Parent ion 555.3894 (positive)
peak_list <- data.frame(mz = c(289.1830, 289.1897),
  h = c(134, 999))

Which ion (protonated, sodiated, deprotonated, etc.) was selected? [2M+Na]+. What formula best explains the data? C15H26N2O2. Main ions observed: 289.1897 C15H26N2NaO2+. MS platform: Bruker timsTOF Pro 2. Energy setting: 40 eV. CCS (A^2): 234.8.
